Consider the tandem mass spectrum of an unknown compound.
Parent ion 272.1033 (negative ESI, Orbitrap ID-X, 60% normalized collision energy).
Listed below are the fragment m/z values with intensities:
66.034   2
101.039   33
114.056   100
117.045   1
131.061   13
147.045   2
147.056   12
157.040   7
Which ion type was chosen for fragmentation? [M-H]-. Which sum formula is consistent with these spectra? C14H15N3O3. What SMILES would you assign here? O=C(O)C1CCCN1C(=O)Cc1[nH]nc2ccccc12.
